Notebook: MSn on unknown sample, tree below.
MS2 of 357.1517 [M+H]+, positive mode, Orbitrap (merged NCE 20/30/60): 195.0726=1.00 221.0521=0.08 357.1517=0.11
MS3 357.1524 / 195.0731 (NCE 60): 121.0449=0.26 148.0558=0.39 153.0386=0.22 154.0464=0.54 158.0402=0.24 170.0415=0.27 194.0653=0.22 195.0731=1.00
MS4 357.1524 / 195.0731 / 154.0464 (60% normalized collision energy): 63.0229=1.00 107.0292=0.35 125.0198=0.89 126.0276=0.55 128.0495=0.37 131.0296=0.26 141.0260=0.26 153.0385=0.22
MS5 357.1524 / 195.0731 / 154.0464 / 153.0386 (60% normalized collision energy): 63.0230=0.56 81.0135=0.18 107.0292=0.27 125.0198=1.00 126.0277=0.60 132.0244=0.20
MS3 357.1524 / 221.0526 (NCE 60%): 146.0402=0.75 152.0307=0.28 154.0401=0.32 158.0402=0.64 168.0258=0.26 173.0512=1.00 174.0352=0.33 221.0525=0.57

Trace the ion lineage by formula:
C19H19F2N4O+, minus C9H10N2O gives C10H9F2N2+, minus C2H3N gives C8H6F2N+, minus H gives C8H5F2N+
C19H19F2N4O+, minus C8H12N2 gives C11H7F2N2O+
FORMULA: C19H18F2N4O
CLASS: Haloquinolines
SMILES: Cc1cc(NC(=O)Nc2ccc(N(C)C)cc2)c2cc(F)cc(F)c2n1
